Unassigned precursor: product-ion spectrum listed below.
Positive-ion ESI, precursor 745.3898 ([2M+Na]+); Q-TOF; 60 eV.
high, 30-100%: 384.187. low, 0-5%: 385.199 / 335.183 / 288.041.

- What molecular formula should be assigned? C19H27N3O4
- Which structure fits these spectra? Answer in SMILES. O=C(NC1CCOC2(CCOCC2)C1)c1cccnc1N1CCOCC1
- Record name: N-{1,9-dioxaspiro[5.5]undecan-4-yl}-2-(morpholin-4-yl)pyridine-3-carboxamide
